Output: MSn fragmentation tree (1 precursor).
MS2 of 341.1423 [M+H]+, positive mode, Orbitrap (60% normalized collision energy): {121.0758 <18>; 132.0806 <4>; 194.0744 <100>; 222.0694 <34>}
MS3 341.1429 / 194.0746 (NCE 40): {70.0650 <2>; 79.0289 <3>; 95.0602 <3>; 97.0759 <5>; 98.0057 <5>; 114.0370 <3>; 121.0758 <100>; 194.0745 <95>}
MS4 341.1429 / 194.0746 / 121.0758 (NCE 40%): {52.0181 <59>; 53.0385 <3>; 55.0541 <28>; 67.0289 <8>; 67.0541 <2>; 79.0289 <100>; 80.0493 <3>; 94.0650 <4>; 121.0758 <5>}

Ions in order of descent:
C18H21N4OS+, minus C9H9NO gives C9H12N3S+
Deduce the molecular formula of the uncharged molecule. C18H20N4OS. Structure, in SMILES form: O=C(CSc1cc(N2CCCC2)ncn1)N1CCc2ccccc21.
